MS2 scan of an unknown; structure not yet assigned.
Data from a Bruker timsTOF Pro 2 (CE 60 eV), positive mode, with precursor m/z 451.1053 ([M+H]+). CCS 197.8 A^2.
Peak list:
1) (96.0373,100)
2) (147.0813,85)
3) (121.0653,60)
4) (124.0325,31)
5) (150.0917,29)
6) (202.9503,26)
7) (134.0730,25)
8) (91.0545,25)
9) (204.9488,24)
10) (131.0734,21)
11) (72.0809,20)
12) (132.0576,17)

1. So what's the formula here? C21H24BrFN2O3
2. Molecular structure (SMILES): COc1ccc(C(CNC(=O)COc2ccc(F)cc2Br)N2CCCC2)cc1
